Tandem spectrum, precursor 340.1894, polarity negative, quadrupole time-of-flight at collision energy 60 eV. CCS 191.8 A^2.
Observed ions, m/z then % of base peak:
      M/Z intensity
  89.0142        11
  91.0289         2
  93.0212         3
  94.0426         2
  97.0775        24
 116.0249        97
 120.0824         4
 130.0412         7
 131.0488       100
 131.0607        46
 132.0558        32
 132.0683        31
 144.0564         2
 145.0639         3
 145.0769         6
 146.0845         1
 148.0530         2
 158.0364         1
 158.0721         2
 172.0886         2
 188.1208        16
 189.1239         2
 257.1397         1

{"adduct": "[M-H]-", "formula": "C17H23N7O", "smiles": "CCC(C)n1ncc2c(C(=O)NC(C)c3nncn3C)cc(C)nc21", "name": "1-(butan-2-yl)-6-methyl-N-[1-(4-methyl-4H-1,2,4-triazol-3-yl)ethyl]-1H-pyrazolo[3,4-b]pyridine-4-carboxamide"}
